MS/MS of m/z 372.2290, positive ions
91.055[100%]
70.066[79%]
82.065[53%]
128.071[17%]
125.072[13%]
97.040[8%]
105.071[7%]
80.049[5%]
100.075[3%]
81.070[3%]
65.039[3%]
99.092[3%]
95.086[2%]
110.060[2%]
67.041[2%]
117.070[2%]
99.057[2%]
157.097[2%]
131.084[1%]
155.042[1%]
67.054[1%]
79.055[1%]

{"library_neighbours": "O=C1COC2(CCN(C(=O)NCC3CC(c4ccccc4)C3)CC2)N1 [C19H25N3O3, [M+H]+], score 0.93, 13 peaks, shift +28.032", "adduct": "[M+H]+", "formula": "C21H29N3O3", "precursor_ion": "C21H30N3O3+", "diagnostic_ions": "91.055 = benzyl/tropylium", "groups": "lactam; urea; benzene ring; piperidine", "smiles": "O=C1COC2(CCN(C(=O)NCC3(Cc4ccccc4)CCCC3)CC2)N1", "instrument": "Bruker timsTOF Pro 2", "collision_energy": "60 eV", "ccs": "192.8"}
